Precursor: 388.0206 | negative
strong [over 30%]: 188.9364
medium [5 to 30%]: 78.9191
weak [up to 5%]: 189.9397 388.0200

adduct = [M-H]-
formula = C15H17BrFNO5
fragments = 188.9364 C6H3BrFO-; 78.9191 Br-
diagnostic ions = 78.9191 = bromide
groups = carboxylic acid; amide; benzene ring; aryl fluoride; aryl bromide
name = 2-[2-(4-bromo-2-fluorophenoxy)-N-(oxan-4-yl)acetamido]acetic acid
smiles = O=C(O)CN(C(=O)COc1ccc(Br)cc1F)C1CCOCC1
instrument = Bruker timsTOF Pro 2
collision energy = 20/40/60 eV combined
ccs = 182.4
